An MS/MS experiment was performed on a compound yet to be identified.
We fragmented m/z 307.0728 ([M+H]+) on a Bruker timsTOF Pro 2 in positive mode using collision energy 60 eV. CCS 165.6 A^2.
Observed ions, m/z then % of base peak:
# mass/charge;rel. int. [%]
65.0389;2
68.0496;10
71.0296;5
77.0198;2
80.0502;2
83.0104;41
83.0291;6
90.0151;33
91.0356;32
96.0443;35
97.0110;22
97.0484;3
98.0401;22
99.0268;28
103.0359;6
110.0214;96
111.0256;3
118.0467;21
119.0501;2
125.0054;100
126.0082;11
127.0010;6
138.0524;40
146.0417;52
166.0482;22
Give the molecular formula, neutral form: C12H13F3N2O2S. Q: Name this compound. 5-methyl-N-[5-oxo-1-(2,2,2-trifluoroethyl)pyrrolidin-3-yl]thiophene-2-carboxamide. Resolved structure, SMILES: Cc1ccc(C(=O)NC2CC(=O)N(CC(F)(F)F)C2)s1.
